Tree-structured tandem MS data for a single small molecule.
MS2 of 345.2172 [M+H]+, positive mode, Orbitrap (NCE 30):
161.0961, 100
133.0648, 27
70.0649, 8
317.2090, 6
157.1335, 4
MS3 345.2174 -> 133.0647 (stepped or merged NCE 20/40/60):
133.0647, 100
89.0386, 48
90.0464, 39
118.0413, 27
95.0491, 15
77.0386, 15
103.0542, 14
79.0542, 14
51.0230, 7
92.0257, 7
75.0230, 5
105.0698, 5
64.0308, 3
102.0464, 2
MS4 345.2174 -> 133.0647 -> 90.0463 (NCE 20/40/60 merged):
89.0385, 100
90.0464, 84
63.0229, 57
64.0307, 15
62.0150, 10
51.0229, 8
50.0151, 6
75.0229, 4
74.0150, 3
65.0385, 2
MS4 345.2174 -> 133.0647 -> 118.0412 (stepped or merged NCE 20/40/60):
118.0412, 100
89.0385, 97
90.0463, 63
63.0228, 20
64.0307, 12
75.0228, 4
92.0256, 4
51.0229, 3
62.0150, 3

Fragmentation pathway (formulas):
C20H29N2O3+ -(C11H20N2O2)-> C9H9O+ -(C2H3O)-> C7H6+
C20H29N2O3+ -(C11H20N2O2)-> C9H9O+ -(CH3)-> C8H6O+
Question: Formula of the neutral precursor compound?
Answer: C20H28N2O3
Question: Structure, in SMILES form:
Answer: COc1ccc(C2(C(=O)N3CCC(N(C)C(C)=O)CC3)CCC2)cc1
